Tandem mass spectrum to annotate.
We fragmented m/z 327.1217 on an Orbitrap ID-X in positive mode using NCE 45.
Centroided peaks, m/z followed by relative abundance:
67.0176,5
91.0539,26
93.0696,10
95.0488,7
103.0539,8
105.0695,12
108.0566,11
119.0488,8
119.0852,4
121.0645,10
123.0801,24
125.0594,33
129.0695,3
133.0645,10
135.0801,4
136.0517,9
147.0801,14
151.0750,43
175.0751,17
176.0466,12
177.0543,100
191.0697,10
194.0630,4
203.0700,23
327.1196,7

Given [M+H]+, one obtains M = 327.1217 - 1.0073 = 326.1144 Da.
5 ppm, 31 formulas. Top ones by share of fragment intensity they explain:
C13H19N4O4P +0.1 ppm, 99%
C14H19ClN4O3 -0.4 ppm, 99%
C19H18O5 -3.1 ppm, 99%
C17H17F3O3 +4.4 ppm, 99%
Coverage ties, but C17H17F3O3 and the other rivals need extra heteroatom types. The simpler C19H18O5 is right (-3.1 ppm; RDBE 11).
Given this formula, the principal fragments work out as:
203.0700 C12H11O3+, loss of C7H8O2
177.0543 C10H9O3+, loss of C9H10O2
176.0466 C10H8O3+, loss of C9H11O2
175.0751 C11H11O2+, loss of C8H8O3
151.0750 C9H11O2+, loss of C10H8O3
147.0801 C10H11O+, loss of C9H8O4
125.0594 C7H9O2+, loss of C12H10O3
123.0801 C8H11O+, loss of C11H8O4
91.0539 C7H7+, loss of C12H12O5
Assign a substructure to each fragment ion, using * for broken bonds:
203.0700 *CCOc1ccc2c(C)cc(=O)oc2c1
177.0543 *Oc1ccc2c(C)cc(=O)oc2c1
176.0466 *Oc1ccc2c(C)cc(=O)oc2c1
151.0750 *CCOc1cccc(OC)c1
What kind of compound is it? Phenylpropanoids and polyketides > Coumarins and derivatives
Identified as 7-[2-(3-methoxyphenoxy)ethoxy]-4-methyl-2H-chromen-2-one (C19H18O5); SMILES: COc1cccc(OCCOc2ccc3c(C)cc(=O)oc3c2)c1
